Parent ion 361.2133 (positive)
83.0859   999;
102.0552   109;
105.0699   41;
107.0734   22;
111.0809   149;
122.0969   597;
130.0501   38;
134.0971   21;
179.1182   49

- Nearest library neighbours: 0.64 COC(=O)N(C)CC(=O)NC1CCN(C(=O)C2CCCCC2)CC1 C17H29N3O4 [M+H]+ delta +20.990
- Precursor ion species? [M+H]+
- Candidate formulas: C20H28N2O4 (+3.1 ppm), C13H25FN8O3 (+7.4 ppm), C10H30Cl2N10 (+7.8 ppm), C11H27F3N8S (+8.0 ppm); 40 CHNOPSFCl formulas within 10 ppm
- Formula: C20H28N2O4
- Looking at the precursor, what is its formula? C20H29N2O4+
- Formula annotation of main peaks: 179.1182 C10H15N2O+, 130.0501 C5H8NO3+, 122.0969 C8H12N+, 111.0809 C7H11O+, 105.0699 C8H9+, 102.0552 C4H8NO2+, 83.0859 C6H11+
- Detected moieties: ester; amide; benzene ring
- Structure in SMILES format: C(C)(OC(=O)C1CCCCC1)C(=O)NCC(=O)Nc1c(C)cccc1C
- Instrument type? Bruker timsTOF Pro 2
- CE: 40 eV
- CCS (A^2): 186.8
